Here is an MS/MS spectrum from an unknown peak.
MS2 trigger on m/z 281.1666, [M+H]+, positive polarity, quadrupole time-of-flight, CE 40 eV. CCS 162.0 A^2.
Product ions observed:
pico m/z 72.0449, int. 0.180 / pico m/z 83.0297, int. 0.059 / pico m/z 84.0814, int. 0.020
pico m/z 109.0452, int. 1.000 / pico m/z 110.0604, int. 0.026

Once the [M+H]+ adduct is accounted for, M = 281.1666 - 1.0073 = 280.1593 Da.
The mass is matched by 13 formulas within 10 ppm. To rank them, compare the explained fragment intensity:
C15H21FN2O2 +2.2 ppm, 100%
C8H21FN8S -0.2 ppm, 22%
C8H18F2N8O +7.7 ppm, 22%
C15H24N2OS -5.7 ppm, 18%
C18H20N2O +6.3 ppm, 18%
The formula C15H21FN2O2 best accounts for the observed fragments, at +2.2 ppm and RDBE 6.
How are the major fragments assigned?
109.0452 C7H6F+, loss of C8H16N2O2; fluorobenzyl
72.0449 C3H6NO+, loss of C12H16FNO
Pieces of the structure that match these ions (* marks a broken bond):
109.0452 *Cc1ccc(F)cc1
72.0449 *C(=O)N(C)C
Assigned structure CN(C)C(=O)N1CCC(OCc2ccc(F)cc2)CC1; molecular formula C15H21FN2O2.
